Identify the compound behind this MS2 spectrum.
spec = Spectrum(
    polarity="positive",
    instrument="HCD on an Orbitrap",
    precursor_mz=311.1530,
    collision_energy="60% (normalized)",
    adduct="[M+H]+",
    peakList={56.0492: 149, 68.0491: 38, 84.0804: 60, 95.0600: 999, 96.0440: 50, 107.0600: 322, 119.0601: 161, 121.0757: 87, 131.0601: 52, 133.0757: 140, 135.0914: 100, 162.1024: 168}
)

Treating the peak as [M+H]+ leaves a neutral of 311.1530 - 1.0073 = 310.1457 Da.
Accurate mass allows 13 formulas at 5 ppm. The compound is C14H22N4O2S (-2.0 ppm, 6 rings plus double bonds).
Explained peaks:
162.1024 C9H12N3+, loss of C5H11NO2S
119.0601 C7H7N2+, loss of C7H16N2O2S
107.0600 C6H7N2+, loss of C8H16N2O2S
95.0600 C5H7N2+, loss of C9H16N2O2S
56.0492 C3H6N+, loss of C11H17N3O2S
Structure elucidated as O=S(=O)(N1CCCCC1)N1CCN(c2ccccn2)CC1; its formula is C14H22N4O2S.
